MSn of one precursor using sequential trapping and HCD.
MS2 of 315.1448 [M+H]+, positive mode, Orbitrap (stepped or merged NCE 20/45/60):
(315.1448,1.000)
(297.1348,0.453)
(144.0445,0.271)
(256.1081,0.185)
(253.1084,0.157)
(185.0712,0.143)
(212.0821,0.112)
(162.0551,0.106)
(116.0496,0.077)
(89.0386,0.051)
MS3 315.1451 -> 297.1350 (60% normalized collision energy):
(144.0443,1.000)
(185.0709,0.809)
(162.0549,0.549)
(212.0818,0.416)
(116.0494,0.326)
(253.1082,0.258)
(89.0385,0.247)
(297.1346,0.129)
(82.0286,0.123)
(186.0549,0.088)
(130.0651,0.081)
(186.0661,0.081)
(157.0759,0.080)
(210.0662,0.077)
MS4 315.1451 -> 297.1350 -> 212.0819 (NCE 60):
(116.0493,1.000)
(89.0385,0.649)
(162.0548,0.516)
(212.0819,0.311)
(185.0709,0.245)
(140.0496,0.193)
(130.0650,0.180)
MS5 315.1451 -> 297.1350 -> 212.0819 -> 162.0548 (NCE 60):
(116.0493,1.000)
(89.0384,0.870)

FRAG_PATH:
C16H19N4O3+ -(H2O)-> C16H17N4O2+ -(C4H7NO)-> C12H10N3O+
1. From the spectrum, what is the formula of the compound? C16H18N4O3
2. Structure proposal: Cc1cc(Nc2ccccc2C(=O)O)nc(N2CCOCC2)n1
